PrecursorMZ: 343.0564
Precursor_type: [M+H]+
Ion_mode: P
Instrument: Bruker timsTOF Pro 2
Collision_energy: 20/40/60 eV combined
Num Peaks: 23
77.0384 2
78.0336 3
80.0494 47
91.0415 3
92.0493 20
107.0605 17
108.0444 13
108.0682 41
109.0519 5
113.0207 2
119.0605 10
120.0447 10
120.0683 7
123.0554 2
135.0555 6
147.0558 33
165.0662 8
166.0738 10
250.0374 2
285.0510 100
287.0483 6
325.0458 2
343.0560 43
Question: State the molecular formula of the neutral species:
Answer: C14H12F2N2O4S
Question: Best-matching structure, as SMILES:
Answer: O=C(CO)Nc1cccc(NS(=O)(=O)c2ccc(F)c(F)c2)c1
